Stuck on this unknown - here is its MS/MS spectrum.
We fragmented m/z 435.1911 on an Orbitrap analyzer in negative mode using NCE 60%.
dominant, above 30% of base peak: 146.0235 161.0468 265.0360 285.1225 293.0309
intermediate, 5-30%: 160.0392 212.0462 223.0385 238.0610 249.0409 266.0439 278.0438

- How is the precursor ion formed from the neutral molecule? [M-H]-
- From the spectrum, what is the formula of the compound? C25H28N2O5
- Write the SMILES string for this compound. COc1ccc(-c2c(NC(=O)CN3CCC(C)CC3)oc3ccccc3c2=O)cc1OC
